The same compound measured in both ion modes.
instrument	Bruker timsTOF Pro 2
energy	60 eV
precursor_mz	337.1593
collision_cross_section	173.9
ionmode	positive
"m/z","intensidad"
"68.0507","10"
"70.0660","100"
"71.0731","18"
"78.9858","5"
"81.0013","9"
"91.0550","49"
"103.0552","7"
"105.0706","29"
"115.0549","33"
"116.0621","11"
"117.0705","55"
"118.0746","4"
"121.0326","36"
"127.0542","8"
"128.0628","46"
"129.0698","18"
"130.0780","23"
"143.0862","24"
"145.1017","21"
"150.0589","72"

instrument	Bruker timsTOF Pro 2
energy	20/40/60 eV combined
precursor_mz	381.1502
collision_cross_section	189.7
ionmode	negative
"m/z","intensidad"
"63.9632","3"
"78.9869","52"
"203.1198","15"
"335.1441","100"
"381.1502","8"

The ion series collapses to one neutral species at 336.1520 from 337.1593 as [M+H]+; 336.1520 from 381.1502 as [M+HCOO]-.
1. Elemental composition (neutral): C17H24N2O3S
2. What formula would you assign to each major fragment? from the [M+HCOO]- precursor, 335.1441 C17H23N2O3S-, 203.1198 C12H15N2O-, 78.9869 CH3O2S-
3. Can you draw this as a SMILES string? C(=O)(NCC1(C)Cc2ccccc2C1)N1CCC(S(C)(=O)=O)C1
